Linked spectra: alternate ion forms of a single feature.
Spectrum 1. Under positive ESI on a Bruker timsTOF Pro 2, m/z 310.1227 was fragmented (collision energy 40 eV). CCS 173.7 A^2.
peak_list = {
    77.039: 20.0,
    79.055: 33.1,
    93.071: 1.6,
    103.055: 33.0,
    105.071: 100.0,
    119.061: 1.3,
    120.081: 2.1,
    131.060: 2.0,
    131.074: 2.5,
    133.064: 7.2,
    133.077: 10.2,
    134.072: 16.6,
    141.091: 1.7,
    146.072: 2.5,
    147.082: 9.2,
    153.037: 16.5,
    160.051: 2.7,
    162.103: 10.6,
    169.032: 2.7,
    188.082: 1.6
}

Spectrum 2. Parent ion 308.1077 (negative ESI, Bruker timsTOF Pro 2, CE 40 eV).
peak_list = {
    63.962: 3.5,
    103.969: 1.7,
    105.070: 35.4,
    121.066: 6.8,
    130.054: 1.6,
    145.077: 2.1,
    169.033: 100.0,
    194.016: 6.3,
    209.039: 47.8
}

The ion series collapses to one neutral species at 309.1154 from 310.1227 as [M+H]+; 309.1150 from 308.1077 as [M-H]-.
Proposed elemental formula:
C14H19N3O3S
Determine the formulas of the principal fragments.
from the [M-H]- precursor, 169.033 C8H9O2S-, 105.070 C8H9-, 63.962 O2S-
Q: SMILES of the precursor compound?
c1(NS(=O)(=O)c2ccc(CC)cc2)noc(C(C)(C)C)n1
